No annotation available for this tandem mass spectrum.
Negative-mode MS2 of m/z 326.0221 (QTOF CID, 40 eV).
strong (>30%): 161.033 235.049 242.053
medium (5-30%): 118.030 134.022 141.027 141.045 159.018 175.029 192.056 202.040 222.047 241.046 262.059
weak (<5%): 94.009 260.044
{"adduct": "[M-H]-", "formula": "C13H8F3N3O2S", "smiles": "c1cc(C(F)(F)F)cc(NS(=O)(=O)c2cccc(C#N)c2)n1"}
